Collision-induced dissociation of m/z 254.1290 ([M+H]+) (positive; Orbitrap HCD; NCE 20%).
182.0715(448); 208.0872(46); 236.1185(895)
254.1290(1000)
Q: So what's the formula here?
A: C15H15N3O
Q: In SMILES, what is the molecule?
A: N#Cc1cc2ccccc2nc1N1CCC(O)CC1
